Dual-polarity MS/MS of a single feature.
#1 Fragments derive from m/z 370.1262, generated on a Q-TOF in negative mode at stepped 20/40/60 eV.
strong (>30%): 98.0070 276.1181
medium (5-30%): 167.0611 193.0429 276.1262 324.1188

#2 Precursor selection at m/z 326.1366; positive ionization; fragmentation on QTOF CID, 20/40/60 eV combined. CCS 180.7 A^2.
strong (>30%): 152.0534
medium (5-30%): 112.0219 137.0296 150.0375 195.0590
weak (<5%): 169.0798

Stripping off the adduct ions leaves 325.1280 from 370.1262 as [M+HCOO]-, 325.1293 from 326.1366 as [M+H]+.
formula	C15H23N3OS2
fragments	from the [M+H]+ precursor, 195.0590 C9H11N2OS+; 152.0534 C8H10NS+; 150.0375 C8H8NS+; 137.0296 C7H7NS+; 112.0219 C5H6NS+
smiles	C1CCC1(CNC(=O)NC(c1ncc(C)s1)C1CC1)SC
name	1-[cyclopropyl(5-methyl-1,3-thiazol-2-yl)methyl]-3-{[1-(methylsulfanyl)cyclobutyl]methyl}urea
